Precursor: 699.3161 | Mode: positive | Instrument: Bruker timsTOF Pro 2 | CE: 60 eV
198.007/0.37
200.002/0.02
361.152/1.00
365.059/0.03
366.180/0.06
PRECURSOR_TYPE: [2M+Na]+
Which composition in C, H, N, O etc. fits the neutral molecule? C20H22N2O3
Identify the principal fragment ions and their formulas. 361.152 C20H22N2NaO3+
Which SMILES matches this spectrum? CC(Cc1ccc2ccccc2c1)NC(=O)CCN1C(=O)CCC1=O
What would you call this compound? 3-(2,5-dioxopyrrolidin-1-yl)-N-[1-(naphthalen-2-yl)propan-2-yl]propanamide
